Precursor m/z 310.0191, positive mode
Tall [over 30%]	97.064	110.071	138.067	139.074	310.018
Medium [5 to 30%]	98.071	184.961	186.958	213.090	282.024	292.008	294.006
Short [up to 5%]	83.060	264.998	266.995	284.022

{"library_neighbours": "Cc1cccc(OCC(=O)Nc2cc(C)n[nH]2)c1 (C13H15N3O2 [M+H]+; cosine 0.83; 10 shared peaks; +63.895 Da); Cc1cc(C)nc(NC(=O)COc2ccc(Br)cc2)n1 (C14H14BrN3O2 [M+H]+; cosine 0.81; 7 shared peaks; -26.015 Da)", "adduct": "[M+H]+", "formula": "C12H12BrN3O2", "fragments": "292.008 C12H11BrN3O+, 138.067 C6H8N3O+, 110.071 C5H8N3+", "smiles": "Cc1cc(NC(=O)COc2ccc(Br)cc2)[nH]n1", "instrument": "Bruker timsTOF Pro 2", "collision_energy": "20 eV", "ccs": "168.9"}
